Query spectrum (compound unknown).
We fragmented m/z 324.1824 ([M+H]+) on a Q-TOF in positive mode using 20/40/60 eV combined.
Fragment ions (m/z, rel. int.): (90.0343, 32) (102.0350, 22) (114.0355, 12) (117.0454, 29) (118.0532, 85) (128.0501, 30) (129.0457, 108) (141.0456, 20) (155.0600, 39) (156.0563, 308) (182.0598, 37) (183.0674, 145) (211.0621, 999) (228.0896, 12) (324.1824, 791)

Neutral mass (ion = [M+H]+): 324.1824 - 1.0073 = 323.1751 Da.
Accurate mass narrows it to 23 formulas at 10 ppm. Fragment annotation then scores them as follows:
C18H21N5O +1.6 ppm, 100%
C16H26N3O2P -3.5 ppm, 78%
C17H25NO5 +5.7 ppm, 66%
C18H26FNOS +9.9 ppm, 75%
Most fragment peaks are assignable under C18H21N5O, so it is kept (+1.6 ppm, RDBE 11).
Fragment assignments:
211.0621 C11H7N4O+, loss of C7H15N
183.0674 C10H7N4+, loss of C8H15NO
156.0563 C9H6N3+, loss of C9H16N2O
128.0501 C9H6N+, loss of C9H16N4O
90.0343 C6H4N+, loss of C12H18N4O
Putative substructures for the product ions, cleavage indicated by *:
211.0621 *C(=O)c1ccc(-n2ncc(C#N)c2N)cc1
183.0674 *c1ccc(-n2ncc(C#N)c2N)cc1
156.0563 *c1ccc(-n2ncc(*)c2N)cc1
The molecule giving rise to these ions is CC(C)C1CCCN1C(=O)c1ccc(-n2ncc(C#N)c2N)cc1 (C18H21N5O).
